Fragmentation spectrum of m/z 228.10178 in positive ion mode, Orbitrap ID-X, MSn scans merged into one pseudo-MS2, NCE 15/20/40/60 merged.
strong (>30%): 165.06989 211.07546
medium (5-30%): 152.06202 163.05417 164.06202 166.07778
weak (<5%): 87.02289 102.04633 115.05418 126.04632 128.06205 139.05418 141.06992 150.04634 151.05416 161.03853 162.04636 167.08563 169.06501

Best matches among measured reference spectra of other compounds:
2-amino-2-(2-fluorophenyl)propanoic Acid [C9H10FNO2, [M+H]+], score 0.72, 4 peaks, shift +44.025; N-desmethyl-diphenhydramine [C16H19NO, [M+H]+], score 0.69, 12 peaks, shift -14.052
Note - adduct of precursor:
[M+H]+
Monoisotopic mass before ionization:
227.0946
What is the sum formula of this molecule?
C14H13NO2
Precursor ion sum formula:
C14H14NO2+
For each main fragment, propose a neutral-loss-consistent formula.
211.07546 C14H11O2+, 166.07778 C13H10+, 165.06989 C13H9+, 163.05417 C13H7+, 152.06202 C12H8+
Neutral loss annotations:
H3N (ammonia) to 211.07546
Exam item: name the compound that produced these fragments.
4'-(Aminomethyl)-biphenyl-3-carboxylic acid
Which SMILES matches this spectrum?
NCc1ccc(-c2cccc(C(=O)O)c2)cc1
